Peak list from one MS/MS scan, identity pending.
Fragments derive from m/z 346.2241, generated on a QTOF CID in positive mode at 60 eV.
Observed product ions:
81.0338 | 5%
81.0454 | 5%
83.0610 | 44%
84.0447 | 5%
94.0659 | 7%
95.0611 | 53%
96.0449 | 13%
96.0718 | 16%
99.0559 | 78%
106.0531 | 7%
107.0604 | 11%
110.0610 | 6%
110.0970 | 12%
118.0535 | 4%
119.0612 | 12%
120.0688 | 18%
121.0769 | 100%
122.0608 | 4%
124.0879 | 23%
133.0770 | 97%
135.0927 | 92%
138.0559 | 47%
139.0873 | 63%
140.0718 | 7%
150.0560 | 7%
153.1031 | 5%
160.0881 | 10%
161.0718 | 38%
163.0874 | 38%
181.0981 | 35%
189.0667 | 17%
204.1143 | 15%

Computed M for [M+H]+: 346.2241 - 1.0073 = 345.2168
Mass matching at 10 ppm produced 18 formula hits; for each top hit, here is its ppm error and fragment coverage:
C18H27N5O2 +1.0 ppm, 98%
C15H28FN5O3 -2.3 ppm, 72%
C13H28ClN9 +3.5 ppm, 64%
C16H32N3O3P -3.8 ppm, 72%
C15H31N5O2S -8.8 ppm, 71%
With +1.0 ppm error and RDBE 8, C18H27N5O2 fits the fragments better than the alternatives.
My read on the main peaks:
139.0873 C7H11N2O+, loss of C11H17N3O
138.0559 C7H8NO2+, loss of C11H20N4
135.0927 C8H11N2+, loss of C10H17N3O2
133.0770 C8H9N2+, loss of C10H19N3O2
121.0769 C7H9N2+, loss of C11H19N3O2
99.0559 C4H7N2O+, loss of C14H21N3O
95.0611 C5H7N2+, loss of C13H21N3O2
Substructure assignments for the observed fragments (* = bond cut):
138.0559 *C(=O)C1CCC(=O)N(C)C1*
95.0611 *C(*)c1nccn1C
All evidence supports C18H27N5O2 with the connectivity CN1C(=O)CCC(C(=O)NCCN2CC=CCC2)C1c1nccn1C.
